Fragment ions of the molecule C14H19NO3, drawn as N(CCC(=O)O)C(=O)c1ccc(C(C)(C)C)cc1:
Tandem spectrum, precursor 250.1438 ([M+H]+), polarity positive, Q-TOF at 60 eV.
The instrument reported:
77.0399 (15), 91.0556 (66), 103.0552 (27), 105.0708 (38), 115.0553 (22), 117.0708 (54), 118.0784 (100), 146.0733 (19)
CCS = 164.1
